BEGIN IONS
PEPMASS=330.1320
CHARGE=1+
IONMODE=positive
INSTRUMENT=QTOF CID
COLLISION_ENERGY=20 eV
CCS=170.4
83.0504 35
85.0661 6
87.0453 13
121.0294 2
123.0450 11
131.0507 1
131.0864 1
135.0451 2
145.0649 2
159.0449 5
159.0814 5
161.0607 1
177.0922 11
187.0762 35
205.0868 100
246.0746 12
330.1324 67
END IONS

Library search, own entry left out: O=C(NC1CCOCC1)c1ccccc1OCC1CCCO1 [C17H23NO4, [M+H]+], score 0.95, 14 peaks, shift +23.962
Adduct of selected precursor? [M+H]+
Which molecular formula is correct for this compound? C16H18F3NO3
What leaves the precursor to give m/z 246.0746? C5H8O
Write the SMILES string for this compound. O=C(c1ccccc1OCC1CCCO1)N1CC(C(F)(F)F)C1
Identity: 1-{2-[(oxolan-2-yl)methoxy]benzoyl}-3-(trifluoromethyl)azetidine
